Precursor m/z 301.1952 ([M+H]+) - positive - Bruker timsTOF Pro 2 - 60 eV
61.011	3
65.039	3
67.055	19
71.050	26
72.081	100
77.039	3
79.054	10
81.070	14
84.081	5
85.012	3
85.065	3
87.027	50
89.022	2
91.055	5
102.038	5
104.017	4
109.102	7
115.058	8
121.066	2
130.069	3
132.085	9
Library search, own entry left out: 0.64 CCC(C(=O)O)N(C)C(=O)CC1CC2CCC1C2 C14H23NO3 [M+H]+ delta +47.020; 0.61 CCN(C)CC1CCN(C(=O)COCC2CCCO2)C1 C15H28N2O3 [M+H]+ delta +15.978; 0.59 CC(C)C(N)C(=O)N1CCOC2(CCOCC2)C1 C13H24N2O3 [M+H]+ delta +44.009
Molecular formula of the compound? C15H28N2O2S
Can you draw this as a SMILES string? CC(CCC1CCCO1)NC(=O)N1CCSC(C)(C)C1
Which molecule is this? 2,2-dimethyl-N-[4-(oxolan-2-yl)butan-2-yl]thiomorpholine-4-carboxamide
